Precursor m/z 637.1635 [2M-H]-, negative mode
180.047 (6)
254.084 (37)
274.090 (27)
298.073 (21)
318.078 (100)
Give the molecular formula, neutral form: C16H14FNO5
What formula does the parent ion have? C32H27F2N2O10-
Key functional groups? carboxylic acid, amide, benzene ring, pyrrolidine, furan
Which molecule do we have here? 3-fluoro-1-(5-phenoxyfuran-2-carbonyl)pyrrolidine-3-carboxylic acid
Canonical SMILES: O=C(c1ccc(Oc2ccccc2)o1)N1CCC(F)(C(=O)O)C1
Which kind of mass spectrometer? Bruker timsTOF Pro 2
Collision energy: 40 eV
CCS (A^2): 236.2
